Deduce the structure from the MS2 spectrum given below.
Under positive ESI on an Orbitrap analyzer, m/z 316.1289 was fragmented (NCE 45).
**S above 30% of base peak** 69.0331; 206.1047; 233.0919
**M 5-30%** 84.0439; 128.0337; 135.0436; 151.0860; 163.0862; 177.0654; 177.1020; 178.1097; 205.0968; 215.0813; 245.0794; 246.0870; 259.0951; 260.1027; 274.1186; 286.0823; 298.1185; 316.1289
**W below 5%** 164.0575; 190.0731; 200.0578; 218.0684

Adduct [M+H]+ -> M = 316.1289 - 1.0073 = 315.1216 Da
5 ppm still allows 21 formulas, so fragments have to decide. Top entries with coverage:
C16H17N3O4 -0.9 ppm, 100%
C10H18N7O3P +2.4 ppm, 97%
C9H14FN9O3 +4.0 ppm, 97%
Result: C16H17N3O4 explains the most MS/MS signal at -0.9 ppm, RDBE 10.
Which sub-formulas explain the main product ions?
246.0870 C12H12N3O3+, loss of C4H6O
233.0919 C12H13N2O3+, loss of C4H5NO
215.0813 C12H11N2O2+, loss of C4H7NO2
206.1047 C11H14N2O2+, loss of C5H4NO2
205.0968 C11H13N2O2+, loss of C5H5NO2
177.0654 C9H9N2O2+, loss of C7H9NO2
163.0862 C9H11N2O+, loss of C7H7NO3
84.0439 C4H6NO+, loss of C12H12N2O3
69.0331 C4H5O+, loss of C12H13N3O3
Fragments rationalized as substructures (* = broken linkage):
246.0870 *N(*)c1ccc(NC(=O)c2cc(C)on2)cc1OC
233.0919 *C(=O)Nc1ccc(N2CCCC2=O)c(OC)c1
206.1047 *Nc1ccc(N2CCCC2=O)c(OC)c1
205.0968 *Nc1ccc(N2CCCC2=O)c(OC)c1
Verdict: COc1cc(NC(=O)c2cc(C)on2)ccc1N1CCCC1=O (formula C16H17N3O4).
